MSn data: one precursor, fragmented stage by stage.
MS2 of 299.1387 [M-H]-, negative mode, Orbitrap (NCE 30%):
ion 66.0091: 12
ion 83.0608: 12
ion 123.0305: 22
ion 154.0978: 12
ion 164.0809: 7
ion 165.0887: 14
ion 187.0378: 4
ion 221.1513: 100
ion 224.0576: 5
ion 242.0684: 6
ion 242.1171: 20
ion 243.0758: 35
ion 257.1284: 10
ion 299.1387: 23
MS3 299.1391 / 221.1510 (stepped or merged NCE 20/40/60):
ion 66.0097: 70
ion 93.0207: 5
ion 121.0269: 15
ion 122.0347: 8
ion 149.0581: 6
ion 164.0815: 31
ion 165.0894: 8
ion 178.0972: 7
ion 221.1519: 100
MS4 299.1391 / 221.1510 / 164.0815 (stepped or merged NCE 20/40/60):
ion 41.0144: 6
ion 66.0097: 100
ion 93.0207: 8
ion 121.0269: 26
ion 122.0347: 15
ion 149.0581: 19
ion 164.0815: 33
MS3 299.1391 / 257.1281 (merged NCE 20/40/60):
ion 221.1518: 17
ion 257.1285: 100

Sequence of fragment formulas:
C12H20ClN6O-, minus C2H3ClO gives C10H17N6-, minus C4H9 gives C6H8N6-
C12H20ClN6O-, minus C2H2O gives C10H18ClN6-
FORMULA: C12H21ClN6O
SMILES: CCCCN(NC(C)=O)c1nc(Cl)nc(NC(C)C)n1
